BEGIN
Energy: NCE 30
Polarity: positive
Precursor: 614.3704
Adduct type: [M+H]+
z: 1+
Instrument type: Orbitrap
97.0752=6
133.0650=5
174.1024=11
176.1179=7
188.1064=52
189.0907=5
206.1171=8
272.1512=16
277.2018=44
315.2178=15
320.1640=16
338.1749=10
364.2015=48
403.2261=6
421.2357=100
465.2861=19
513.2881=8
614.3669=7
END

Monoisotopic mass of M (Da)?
613.3628
Which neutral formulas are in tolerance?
C35H55Cl2F2NO (+0.4 ppm), C36H47N5O4 (+0.5 ppm), C22H49F5N9O3P (+2.5 ppm), C26H54ClFN7O4P (-2.6 ppm); 120 CHNOPSFCl formulas within 5 ppm
What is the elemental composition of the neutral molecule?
C36H47N5O4
Assign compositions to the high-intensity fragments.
465.2861 C27H37N4O3+, 364.2015 C22H26N3O2+, 320.1640 C21H22NO2+, 277.2018 C15H25N4O+, 188.1064 C12H14NO+
Annotated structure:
CC(C)(C)NC(=O)C1CN(Cc2cccnc2)CCN1CC(O)CC(Cc1ccccc1)C(=O)NC1c2ccccc2CC1O
Library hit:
indinavir
